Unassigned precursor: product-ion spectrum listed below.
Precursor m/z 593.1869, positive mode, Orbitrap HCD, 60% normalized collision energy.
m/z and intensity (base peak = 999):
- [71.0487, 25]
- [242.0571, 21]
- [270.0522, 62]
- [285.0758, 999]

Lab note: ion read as [M+H]+, so M = 593.1869 - 1.0073 = 592.1796 Da.
Considering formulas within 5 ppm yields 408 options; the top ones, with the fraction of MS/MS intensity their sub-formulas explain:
C30H26F6N2O4 -0.1 ppm, 100%
C31H35Cl2FO6 +0.3 ppm, 100%
C28H32O14 +0.7 ppm, 100%
Tie-break: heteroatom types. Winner C28H32O14 (+0.7 ppm, RDBE 13); runner-up C30H26F6N2O4 needs more element kinds.
MS2 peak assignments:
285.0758 C16H13O5+, loss of C12H20O9
270.0522 C15H10O5+, loss of C13H23O9
Rough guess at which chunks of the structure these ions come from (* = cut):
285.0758 *Oc1cc(O)c2c(=O)cc(-c3ccc(OC)cc3)oc2c1
270.0522 *Oc1ccc(-c2cc(=O)c3c(O)cc(O*)cc3o2)cc1
Hit: Linarin, C28H32O14, COc1ccc(-c2cc(=O)c3c(O)cc(OC4OC(COC5OC(C)C(O)C(O)C5O)C(O)C(O)C4O)cc3o2)cc1
Stereoisomers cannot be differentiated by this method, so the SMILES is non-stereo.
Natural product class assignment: Shikimates and Phenylpropanoids > Flavonoids
Detected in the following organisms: Buddleja officinalis, Cirsium japonicum, among others
